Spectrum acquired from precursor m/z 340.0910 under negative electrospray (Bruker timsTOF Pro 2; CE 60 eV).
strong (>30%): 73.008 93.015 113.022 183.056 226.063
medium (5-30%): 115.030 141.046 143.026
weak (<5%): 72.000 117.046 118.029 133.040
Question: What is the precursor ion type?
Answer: [M-H]-
Question: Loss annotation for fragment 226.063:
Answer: C6H4F2
Question: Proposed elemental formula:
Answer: C18H13F2N3O2
Question: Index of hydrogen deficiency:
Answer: 13
Question: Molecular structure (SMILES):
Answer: Cc1cc(=O)[nH]c(-c2cccc(NC(=O)c3ccc(F)c(F)c3)c2)n1
